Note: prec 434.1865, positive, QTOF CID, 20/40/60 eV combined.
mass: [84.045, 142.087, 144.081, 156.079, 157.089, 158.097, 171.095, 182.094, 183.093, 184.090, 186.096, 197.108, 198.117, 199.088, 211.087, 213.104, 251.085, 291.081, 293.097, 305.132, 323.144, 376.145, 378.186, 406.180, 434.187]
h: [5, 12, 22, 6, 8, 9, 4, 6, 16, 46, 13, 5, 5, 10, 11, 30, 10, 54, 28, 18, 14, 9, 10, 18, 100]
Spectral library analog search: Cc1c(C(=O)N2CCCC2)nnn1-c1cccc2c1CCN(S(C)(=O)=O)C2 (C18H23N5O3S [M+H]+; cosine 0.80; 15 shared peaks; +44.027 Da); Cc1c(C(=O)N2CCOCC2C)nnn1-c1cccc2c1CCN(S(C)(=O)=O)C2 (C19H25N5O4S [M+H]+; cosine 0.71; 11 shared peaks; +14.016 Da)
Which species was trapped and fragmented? [M+H]+
Possible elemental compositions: C13H24F5N9S (-0.8 ppm), C23H26F3N3S (-1.7 ppm), C20H27N5O4S (+2.0 ppm), C15H25F2N9O2S (-6.4 ppm); 152 CHNOPSFCl formulas within 10 ppm
What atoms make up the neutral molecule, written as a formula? C20H27N5O4S
Substructure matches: amide, sulfonamide, benzene ring, morpholine
Annotated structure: Cc1c(C(=O)N2CC(C)OC(C)C2)nnn1-c1cccc2c1CCN(S(C)(=O)=O)C2
